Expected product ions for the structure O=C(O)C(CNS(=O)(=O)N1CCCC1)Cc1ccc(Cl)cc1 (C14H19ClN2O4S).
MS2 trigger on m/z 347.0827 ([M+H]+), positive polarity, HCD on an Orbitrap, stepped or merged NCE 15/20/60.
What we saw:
mz = np.array([68.0496, 70.0653, 115.0546, 116.0625, 134.0273, 151.0315, 151.0536, 152.0376, 163.0536, 179.0260, 329.0720, 347.0820])
relInt = np.array([0.040, 0.956, 0.117, 0.180, 0.204, 0.096, 0.486, 0.086, 1.000, 0.167, 0.423, 0.073])
annotation = ["C4H6N+", "C4H8N+", "C9H7+", "C9H8+", "C4H8NO2S+", "C9H8Cl+", "C4H11N2O2S+", "", "C5H11N2O2S+", "C10H8ClO+", "C14H18ClN2O3S+", "C14H20ClN2O4S+"]
